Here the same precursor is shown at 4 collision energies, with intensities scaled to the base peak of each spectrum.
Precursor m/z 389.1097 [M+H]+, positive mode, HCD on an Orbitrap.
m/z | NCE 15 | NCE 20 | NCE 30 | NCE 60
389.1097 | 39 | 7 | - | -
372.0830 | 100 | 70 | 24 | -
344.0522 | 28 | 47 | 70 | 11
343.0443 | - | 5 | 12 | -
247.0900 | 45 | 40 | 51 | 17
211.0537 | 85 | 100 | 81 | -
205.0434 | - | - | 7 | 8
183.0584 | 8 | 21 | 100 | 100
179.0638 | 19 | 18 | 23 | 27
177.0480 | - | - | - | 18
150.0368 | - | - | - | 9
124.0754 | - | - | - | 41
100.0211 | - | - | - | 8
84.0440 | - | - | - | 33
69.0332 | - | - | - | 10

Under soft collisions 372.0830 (C18H18N3O2S2+) leads; under hard collisions 183.0584 (C8H11N2OS+) leads.
Fragments: 372.0830 C18H18N3O2S2+; 344.0522 C16H14N3O2S2+; 343.0443 C16H13N3O2S2+; 247.0900 C13H15N2OS+; 211.0537 C9H11N2O2S+; 183.0584 C8H11N2OS+; 179.0638 C9H11N2S+; 177.0480 C9H9N2S+
Formula: C18H20N4O2S2
Smiles: CCC(Sc1nc(=O)cc(C)[nH]1)C(=O)Nc1sc2c(c1C#N)CCCC2
